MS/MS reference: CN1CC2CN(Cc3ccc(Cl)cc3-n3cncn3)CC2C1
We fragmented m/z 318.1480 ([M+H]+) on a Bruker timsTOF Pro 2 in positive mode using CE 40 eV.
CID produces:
114.045 2
157.064 58
158.082 14
165.022 27
173.094 13
181.052 20
192.034 100
